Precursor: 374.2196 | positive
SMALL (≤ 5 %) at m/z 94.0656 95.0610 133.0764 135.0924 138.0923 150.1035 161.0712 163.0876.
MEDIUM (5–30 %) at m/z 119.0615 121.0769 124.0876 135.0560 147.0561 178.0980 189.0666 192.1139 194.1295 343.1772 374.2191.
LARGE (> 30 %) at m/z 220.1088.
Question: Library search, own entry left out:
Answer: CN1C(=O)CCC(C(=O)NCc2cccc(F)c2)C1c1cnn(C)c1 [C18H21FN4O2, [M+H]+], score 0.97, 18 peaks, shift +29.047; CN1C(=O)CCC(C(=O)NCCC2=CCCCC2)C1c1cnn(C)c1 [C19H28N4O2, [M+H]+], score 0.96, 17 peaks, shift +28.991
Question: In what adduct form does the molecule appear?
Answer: [M+H]+
Question: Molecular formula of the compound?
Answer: C19H27N5O3
Question: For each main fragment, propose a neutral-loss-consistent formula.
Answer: 343.1772 C18H23N4O3+, 220.1088 C11H14N3O2+, 192.1139 C10H14N3O+, 189.0666 C10H9N2O2+, 178.0980 C9H12N3O+, 147.0561 C8H7N2O+, 124.0876 C6H10N3+, 121.0769 C7H9N2+
Question: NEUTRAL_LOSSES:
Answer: CH5N (methylamine) to 343.1772
Question: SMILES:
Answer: Cc1noc(C)c1CC(C)NC(=O)C1CCC(=O)N(C)C1c1cnn(C)c1
Question: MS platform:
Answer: Bruker timsTOF Pro 2
Question: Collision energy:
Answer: 20/40/60 eV combined
Question: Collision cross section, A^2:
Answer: 184.9
